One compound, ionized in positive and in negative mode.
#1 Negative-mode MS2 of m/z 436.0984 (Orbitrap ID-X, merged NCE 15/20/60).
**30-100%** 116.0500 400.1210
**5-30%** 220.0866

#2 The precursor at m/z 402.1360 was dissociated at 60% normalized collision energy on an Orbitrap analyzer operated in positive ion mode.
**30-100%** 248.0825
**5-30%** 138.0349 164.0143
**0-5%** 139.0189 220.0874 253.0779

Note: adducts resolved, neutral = 401.1290 from 436.0984 as [M+Cl]-, 401.1287 from 402.1360 as [M+H]+.
Based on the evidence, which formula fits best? C22H16FN5O2
For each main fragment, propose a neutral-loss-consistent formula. from the [M+Cl]- precursor, 400.1210 C22H15FN5O2-
What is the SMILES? NC(=O)c1cc(NC(=O)c2cn(-c3ccccc3)nc2-c2ccncc2)ccc1F
